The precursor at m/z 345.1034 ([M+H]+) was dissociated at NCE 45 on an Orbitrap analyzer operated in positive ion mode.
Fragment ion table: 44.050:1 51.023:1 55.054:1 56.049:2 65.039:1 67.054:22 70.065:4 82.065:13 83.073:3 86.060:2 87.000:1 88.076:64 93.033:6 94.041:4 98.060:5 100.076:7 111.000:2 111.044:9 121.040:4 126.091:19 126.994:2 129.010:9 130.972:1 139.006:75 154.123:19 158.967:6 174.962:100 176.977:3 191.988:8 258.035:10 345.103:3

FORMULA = C15H21ClN2O3S
SMILES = O=S(=O)(NCC1(N2CCOCC2)CCC1)c1ccccc1Cl
